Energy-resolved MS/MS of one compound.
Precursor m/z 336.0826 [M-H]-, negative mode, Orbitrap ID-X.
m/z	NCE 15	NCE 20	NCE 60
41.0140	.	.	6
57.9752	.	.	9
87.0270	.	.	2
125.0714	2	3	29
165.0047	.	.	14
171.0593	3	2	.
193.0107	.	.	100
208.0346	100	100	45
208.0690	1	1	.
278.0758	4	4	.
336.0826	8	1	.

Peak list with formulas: 208.0346 C9H7FN3S-. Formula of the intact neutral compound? C15H16FN3O3S. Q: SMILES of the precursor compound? O=C(O)CSc1nnc(-c2ccc(F)cc2)n1CC1CCCO1.
